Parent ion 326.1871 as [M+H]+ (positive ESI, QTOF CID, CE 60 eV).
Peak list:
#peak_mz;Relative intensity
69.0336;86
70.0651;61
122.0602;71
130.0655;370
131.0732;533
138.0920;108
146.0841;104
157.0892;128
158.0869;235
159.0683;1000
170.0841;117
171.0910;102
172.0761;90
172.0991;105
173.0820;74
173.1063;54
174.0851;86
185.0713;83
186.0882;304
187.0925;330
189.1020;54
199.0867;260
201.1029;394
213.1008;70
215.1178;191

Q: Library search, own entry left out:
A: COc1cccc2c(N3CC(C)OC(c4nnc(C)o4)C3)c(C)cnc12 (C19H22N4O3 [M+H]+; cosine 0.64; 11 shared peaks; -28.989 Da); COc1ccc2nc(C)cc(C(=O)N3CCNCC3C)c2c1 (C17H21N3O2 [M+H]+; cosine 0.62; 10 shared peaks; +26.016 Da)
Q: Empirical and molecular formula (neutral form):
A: C19H23N3O2
Q: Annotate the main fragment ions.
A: 201.1029 C12H13N2O+; 159.0683 C10H9NO+; 131.0732 C9H9N+
Q: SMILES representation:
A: COc1ccc2nc(C)cc(N3CCN(C(=O)C4CC4)CC3)c2c1
